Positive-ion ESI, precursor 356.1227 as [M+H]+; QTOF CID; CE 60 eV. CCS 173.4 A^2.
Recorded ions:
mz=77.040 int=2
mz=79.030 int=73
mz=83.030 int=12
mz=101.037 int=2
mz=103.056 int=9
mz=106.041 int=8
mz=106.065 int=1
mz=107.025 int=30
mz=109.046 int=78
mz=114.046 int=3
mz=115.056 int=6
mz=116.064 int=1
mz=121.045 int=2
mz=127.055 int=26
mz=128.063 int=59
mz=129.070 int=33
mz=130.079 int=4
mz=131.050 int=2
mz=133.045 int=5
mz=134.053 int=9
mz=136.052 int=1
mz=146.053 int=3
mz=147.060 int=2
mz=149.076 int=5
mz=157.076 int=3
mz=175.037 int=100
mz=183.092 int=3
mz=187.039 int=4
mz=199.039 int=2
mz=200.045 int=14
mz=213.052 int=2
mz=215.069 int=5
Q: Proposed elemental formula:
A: C16H16F3N3O3
Q: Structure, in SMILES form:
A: O=C(NCC(CO)Cc1cccc(OC(F)(F)F)c1)c1cnccn1
